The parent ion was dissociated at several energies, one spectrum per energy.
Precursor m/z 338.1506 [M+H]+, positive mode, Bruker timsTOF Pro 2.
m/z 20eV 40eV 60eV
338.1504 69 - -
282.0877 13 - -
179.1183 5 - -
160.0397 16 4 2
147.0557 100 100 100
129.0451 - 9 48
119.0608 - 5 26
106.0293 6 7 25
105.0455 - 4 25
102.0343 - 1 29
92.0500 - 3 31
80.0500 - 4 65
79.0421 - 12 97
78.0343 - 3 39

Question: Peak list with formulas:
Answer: 282.0877 C15H12N3O3+, 147.0557 C8H7N2O+, 129.0451 C8H5N2+, 119.0608 C7H7N2+, 106.0293 C6H4NO+, 92.0500 C6H6N+, 80.0500 C5H6N+, 79.0421 C5H5N+
Question: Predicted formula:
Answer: C19H19N3O3
Question: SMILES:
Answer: CC(C)(C)c1ccc(O)c(NC(=O)c2cc(-c3cccnc3)on2)c1
